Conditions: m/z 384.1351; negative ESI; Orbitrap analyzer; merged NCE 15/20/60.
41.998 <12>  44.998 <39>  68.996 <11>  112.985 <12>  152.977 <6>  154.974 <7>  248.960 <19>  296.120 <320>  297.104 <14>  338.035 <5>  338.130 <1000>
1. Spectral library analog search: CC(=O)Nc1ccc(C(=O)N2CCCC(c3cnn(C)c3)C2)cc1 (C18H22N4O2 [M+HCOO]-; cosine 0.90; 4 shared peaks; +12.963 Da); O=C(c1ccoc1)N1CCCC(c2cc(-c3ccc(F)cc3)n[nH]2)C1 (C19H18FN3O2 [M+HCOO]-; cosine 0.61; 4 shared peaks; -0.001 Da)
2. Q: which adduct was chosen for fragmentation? [M+HCOO]-
3. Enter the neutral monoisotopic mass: 339.1372
4. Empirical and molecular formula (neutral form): C22H17N3O
5. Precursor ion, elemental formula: C23H18N3O3-
6. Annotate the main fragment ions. 338.130 C22H16N3O-, 296.120 C20H14N3-
7. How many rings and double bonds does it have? 16
8. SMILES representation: N(C(C)=O)c1ccc2nc(-c3ccccc3)c(-c3ccccc3)nc2c1
